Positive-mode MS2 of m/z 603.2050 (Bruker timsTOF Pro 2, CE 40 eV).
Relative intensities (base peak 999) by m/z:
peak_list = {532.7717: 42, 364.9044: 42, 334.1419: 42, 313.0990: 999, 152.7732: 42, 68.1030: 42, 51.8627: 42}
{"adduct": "[2M+Na]+", "formula": "C15H18N2O2S"}
